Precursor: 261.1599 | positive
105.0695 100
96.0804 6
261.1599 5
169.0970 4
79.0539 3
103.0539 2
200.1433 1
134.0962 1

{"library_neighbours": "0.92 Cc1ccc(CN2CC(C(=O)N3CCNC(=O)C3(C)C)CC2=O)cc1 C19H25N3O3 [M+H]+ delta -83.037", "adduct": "[M+H]+", "candidate_formulas": "C15H20N2O2 (+0.6 ppm), C8H20N8S (-2.1 ppm), C12H21FN2O3 (-3.8 ppm), C10H21ClN6 (+3.8 ppm)", "formula": "C15H20N2O2", "precursor_ion": "C15H21N2O2+", "fragments": "169.0970 C8H13N2O2+; 105.0695 C8H9+; 96.0804 C6H10N+", "class": "Organoheterocyclic compounds > Azaspirodecane derivatives", "smiles": "O=C1NCC2(CCN(CCc3ccccc3)CC2)O1", "name": "fenspiride", "instrument": "Orbitrap ID-X", "collision_energy": "NCE 45%"}
